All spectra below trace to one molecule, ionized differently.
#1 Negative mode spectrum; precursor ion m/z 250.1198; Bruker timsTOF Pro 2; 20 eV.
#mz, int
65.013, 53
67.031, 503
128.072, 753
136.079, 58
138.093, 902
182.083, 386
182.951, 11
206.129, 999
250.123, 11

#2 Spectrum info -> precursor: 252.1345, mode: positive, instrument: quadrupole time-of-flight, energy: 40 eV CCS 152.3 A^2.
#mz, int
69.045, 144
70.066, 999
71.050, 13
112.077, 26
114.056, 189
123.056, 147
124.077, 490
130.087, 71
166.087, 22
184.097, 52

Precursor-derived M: 251.1271 from 250.1198 as [M-H]-, 251.1272 from 252.1345 as [M+H]+.
{"formula": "C12H17N3O3", "fragments": "from the [M+H]+ precursor, 124.077 C7H10NO+, 123.056 C6H7N2O+, 114.056 C5H8NO2+, 70.066 C4H8N+, 69.045 C3H5N2+", "smiles": "O=C(O)CC1CCCN1C(=O)CCn1cccn1", "name": "2-{1-[3-(1H-pyrazol-1-yl)propanoyl]pyrrolidin-2-yl}acetic acid"}
